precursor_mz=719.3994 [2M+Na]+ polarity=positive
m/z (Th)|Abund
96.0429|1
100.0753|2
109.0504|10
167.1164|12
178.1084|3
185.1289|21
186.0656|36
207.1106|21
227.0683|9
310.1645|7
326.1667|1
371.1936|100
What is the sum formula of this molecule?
C19H28N2O4
Parent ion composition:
C38H56N4NaO8+
Main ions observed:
371.1936 C19H28N2NaO4+, 227.0683 C12H12NaO3+, 207.1106 C9H16N2NaO2+, 185.1289 C9H17N2O2+, 167.1164 C7H16N2NaO+
Functional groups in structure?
amide, methoxy, tertiary amine, benzene ring, morpholine
Annotation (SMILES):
CC=Cc1ccc(OCC(=O)N(C)CCN2CCOCC2)c(OC)c1
Give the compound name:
2-[2-methoxy-4-(prop-1-en-1-yl)phenoxy]-N-methyl-N-[2-(morpholin-4-yl)ethyl]acetamide
Which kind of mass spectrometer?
Bruker timsTOF Pro 2
Collision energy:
60 eV
CCS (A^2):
277.0
